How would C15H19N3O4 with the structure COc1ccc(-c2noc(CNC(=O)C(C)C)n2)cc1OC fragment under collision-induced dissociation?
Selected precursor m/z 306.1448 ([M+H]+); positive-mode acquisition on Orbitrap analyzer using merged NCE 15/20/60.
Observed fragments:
intense [above 30% of base peak]:
128.0704 72.0805 [C4H10N+] 100.0755 [C5H10NO+] 179.0816 [C9H11N2O2+]
moderate [5-30%]:
71.0488 [C4H7O+] 236.1033 [C11H14N3O3+] 43.0541 [C3H7+] 55.0539 [C4H7+] 41.0384 [C3H5+]
faint [below 5%]:
95.0487 [C6H7O+] 122.0357 79.0538 [C6H7+] 94.0409 155.0697
